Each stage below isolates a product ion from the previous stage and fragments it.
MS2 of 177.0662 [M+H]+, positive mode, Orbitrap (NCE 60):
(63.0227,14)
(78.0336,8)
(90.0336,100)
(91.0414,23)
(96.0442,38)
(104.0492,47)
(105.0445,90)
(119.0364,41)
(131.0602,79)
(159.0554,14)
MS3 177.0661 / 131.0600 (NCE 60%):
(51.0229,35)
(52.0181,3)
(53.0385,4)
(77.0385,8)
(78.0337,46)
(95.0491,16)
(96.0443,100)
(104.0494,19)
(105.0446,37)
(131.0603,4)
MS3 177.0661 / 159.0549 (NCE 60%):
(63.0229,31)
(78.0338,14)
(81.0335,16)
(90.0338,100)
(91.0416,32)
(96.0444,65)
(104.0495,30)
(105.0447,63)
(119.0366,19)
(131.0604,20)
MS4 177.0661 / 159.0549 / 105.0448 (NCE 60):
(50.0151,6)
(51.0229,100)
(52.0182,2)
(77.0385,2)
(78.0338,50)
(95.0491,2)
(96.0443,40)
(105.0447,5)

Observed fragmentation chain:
C9H9N2O2+, minus CH2O2 gives C8H7N2+
C9H9N2O2+, minus H2O gives C9H7N2O+, minus C3H2O gives C6H5N2+
- Formula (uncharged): C9H8N2O2
- Best-matching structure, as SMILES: Cc1nc(C(=O)O)c2ccccn12
